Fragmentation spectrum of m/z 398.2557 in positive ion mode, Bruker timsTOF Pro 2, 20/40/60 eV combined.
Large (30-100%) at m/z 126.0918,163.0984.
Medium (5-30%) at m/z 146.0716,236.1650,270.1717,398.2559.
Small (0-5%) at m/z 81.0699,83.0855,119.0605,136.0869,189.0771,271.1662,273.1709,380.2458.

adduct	[M+H]+
formula	C22H31N5O2
smiles	Cc1[nH]c2ncnc(NC(=O)C3CCC(NC(=O)CC4CCCC4)CC3)c2c1C
name	4-(2-cyclopentylacetamido)-N-{5,6-dimethyl-7H-pyrrolo[2,3-d]pyrimidin-4-yl}cyclohexane-1-carboxamide
